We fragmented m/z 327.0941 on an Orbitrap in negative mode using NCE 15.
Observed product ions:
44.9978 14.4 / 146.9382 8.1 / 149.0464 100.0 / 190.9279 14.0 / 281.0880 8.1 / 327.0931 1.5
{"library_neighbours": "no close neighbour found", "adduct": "[M+HCOO]-", "candidate_formulas": "C9H16F2N4O2S (-1.1 ppm), C11H14N4O5 (-1.9 ppm), C7H10F4N8 (-2.0 ppm), C10H20FN2O2PS (-2.9 ppm), C17H12F2N2 (-3.4 ppm); 15 CHNOPSFCl formulas within 5 ppm", "formula": "C11H14N4O5", "fragments": "281.0880 C11H13N4O5-; 149.0464 C6H5N4O-", "class": "Nucleosides, nucleotides, and analogues / Purine nucleosides", "groups": "alcohol, imidazole, pyrimidine", "smiles": "Cn1cnc2c(ncn2C2OC(CO)C(O)C2O)c1=O", "name": "1-Methylinosine"}
